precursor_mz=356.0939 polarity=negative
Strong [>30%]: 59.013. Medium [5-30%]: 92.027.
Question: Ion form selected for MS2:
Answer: [M-H]-
Question: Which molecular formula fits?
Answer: C16H21Cl2N3O2
Question: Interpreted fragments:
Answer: 59.013 C2H3O2-
Question: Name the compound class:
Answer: Organoheterocyclic compounds > Benzimidazoles
Question: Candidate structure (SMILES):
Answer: Cn1c(CCCC(=O)O)nc2cc(N(CCCl)CCCl)ccc21
Question: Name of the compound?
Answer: Bendamustine
Question: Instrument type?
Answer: Orbitrap ID-X
Question: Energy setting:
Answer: NCE 60%
